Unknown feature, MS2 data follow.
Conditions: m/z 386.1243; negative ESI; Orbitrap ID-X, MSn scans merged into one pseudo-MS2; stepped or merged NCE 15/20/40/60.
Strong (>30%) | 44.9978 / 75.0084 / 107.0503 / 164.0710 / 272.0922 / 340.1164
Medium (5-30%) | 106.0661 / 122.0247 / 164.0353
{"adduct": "[M+HCOO]-", "formula": "C19H19NO5", "smiles": "OC(CNC(=O)COc1ccccc1C)(c1ccoc1)c1ccco1"}
